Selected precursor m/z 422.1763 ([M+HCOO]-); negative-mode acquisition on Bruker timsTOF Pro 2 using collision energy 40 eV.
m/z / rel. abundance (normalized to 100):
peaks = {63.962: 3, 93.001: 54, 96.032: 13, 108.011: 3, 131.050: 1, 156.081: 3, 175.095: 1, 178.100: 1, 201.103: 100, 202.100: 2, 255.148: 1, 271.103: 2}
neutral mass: 377.1773
precursor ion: C20H28N3O5S-
fragments: 201.103 C12H13N2O-, 108.011 C2H6NO2S-, 93.001 C2H5O2S-, 63.962 O2S-
formula: C19H27N3O3S
rdbe: 8
smiles: c1(CN(CC#C)C(=O)NC2CCN(S(=O)(=O)CC)CC2)ccc(C)cc1
